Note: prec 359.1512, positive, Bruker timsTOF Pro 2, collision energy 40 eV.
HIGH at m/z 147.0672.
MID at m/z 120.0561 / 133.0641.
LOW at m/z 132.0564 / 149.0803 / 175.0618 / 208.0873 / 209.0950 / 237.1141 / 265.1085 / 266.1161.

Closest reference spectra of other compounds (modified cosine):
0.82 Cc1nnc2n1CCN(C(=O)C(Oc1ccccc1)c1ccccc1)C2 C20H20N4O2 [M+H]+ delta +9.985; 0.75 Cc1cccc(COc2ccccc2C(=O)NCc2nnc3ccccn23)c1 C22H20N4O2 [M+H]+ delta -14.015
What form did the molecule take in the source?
[M+H]+
Top-ranked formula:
C21H18N4O2
Fragmentation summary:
147.0672 C7H7N4+; 133.0641 C9H9O+; 132.0564 C7H6N3+; 120.0561 C6H6N3+
Sum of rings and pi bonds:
15
Suggested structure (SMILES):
O=C(NCc1nnc2ccccn12)C(Oc1ccccc1)c1ccccc1
Which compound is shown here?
2-phenoxy-2-phenyl-N-({[1,2,4]triazolo[4,3-a]pyridin-3-yl}methyl)acetamide
